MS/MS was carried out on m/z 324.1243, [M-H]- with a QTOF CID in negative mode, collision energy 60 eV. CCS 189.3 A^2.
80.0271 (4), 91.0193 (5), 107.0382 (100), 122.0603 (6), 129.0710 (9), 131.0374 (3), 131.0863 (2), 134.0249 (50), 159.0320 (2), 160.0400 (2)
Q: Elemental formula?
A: C19H19NO4
Q: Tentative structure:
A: COc1cc(NC(=O)C2CC2c2cccc(C)c2)ccc1C(=O)O
